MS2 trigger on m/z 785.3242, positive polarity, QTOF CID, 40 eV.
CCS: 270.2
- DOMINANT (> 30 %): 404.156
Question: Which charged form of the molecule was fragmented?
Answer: [2M+Na]+
Question: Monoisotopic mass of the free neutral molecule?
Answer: 381.1664
Question: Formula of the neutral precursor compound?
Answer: C19H22F3N3O2
Question: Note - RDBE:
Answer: 9
